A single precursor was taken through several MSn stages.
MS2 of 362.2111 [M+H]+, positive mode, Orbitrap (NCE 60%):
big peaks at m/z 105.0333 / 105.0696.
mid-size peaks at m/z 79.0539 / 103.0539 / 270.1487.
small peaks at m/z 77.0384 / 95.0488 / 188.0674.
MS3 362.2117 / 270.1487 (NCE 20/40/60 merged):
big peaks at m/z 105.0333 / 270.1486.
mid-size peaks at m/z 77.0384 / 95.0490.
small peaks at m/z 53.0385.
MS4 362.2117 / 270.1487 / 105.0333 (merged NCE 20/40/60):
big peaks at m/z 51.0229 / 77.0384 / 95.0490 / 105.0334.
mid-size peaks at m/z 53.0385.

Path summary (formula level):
C24H28NO2+, minus C7H8 gives C17H20NO2+, minus C10H15NO gives C7H5O+
Chemical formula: C24H27NO2. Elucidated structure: C(=O)(OC1C2CCC1C1CN(CCc3ccccc3)CC12)c1ccccc1.
